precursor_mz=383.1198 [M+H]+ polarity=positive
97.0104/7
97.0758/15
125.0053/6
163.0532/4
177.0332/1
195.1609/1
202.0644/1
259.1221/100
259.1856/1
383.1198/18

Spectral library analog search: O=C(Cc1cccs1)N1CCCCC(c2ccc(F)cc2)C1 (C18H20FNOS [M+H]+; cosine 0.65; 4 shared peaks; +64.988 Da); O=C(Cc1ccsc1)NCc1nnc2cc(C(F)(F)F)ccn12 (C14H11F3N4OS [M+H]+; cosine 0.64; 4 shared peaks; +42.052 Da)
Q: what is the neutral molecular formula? C16H22N4O3S2
Ion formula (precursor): C16H23N4O3S2+
Proposed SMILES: Cc1nc(S(=O)(=O)N2CCCN(C(=O)Cc3cccs3)CC2)cn1C
Instrument: Orbitrap ID-X
Which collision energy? NCE 30
